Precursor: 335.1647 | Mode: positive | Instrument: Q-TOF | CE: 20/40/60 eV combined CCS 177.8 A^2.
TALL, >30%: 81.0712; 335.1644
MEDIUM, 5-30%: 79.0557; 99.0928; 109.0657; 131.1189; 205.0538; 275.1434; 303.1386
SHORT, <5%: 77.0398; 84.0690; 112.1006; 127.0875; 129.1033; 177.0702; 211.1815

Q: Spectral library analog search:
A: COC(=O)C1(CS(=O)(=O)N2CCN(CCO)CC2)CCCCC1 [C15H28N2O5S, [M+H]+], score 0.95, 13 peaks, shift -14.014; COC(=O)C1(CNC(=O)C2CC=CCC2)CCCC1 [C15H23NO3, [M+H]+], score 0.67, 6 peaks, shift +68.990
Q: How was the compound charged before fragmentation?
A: [M+H]+
Q: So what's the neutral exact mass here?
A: 334.1562
Q: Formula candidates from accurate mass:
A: C14H26N2O5S (+3.5 ppm), C17H23ClN4O (+4.1 ppm), C10H17F3N10 (-4.6 ppm), C14H27ClN4OS (-5.9 ppm), C10H20ClFN10 (+8.8 ppm); 44 CHNOPSFCl formulas within 10 ppm
Q: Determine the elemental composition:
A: C14H26N2O5S
Q: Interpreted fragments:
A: 303.1386 C13H23N2O4S+, 275.1434 C12H23N2O3S+, 205.0538 C8H13O4S+, 131.1189 C6H15N2O+, 109.0657 C7H9O+, 99.0928 C5H11N2+, 81.0712 C6H9+, 79.0557 C6H7+
Q: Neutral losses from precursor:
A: CH4O (methanol) to 303.1386
Q: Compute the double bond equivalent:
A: 3
Q: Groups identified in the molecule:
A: ester; alcohol; methoxy; tertiary amine; sulfonamide; piperazine
Q: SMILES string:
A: COC(=O)C1(CS(=O)(=O)N2CCN(CCO)CC2)CCCC1
